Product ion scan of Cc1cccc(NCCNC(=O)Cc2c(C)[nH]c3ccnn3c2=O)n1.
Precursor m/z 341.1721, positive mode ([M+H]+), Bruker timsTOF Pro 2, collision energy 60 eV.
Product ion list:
65.039 : 4 | 77.039 : 17 = C6H5+ | 79.055 : 9 | 92.050 : 32 = C6H6N+ | 106.066 : 12 = C7H8N+ | 108.056 : 99 = C5H6N3+ | 133.053 : 5 | 134.061 : 31 | 134.073 : 7 = C7H8N3+ | 135.093 : 55 = C8H11N2+ | 161.083 : 4 = C8H9N4+ | 162.067 : 100 = C8H8N3O+
CCS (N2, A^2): 174.7
